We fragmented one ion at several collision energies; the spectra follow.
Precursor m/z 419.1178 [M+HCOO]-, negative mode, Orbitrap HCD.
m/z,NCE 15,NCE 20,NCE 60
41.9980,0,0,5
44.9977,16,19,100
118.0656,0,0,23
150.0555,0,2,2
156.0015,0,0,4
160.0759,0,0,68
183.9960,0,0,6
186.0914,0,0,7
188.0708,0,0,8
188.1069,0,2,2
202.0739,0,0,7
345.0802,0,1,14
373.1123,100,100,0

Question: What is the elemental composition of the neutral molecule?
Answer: C20H20ClFN2O2
Question: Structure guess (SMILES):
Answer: C(NC(=O)C1(c2ccc(NC(C)=O)cc2)CCC1)c1ccc(F)c(Cl)c1
Question: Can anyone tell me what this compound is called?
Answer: N-[(3-CHLORO-4-FLUOROPHENYL)METHYL]-1-(4-ACETAMIDOPHENYL)CYCLOBUTANE-1-CARBOXAMIDE
